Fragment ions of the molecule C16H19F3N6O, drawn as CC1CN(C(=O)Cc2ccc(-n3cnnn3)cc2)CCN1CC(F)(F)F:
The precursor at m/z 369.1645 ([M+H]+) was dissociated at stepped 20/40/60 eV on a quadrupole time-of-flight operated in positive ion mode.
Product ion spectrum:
77.0392 (0.04)  104.0501 (0.06)  106.0470 (0.06)[C4H6F2N+]  126.0535 (0.17)[C4H7F3N+]  131.0611 (1.00)  183.1116 (0.91)[C7H14F3N2+]  242.1294 (0.08)  284.1017 (0.10)  341.1598 (0.08)
CCS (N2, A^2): 191.7
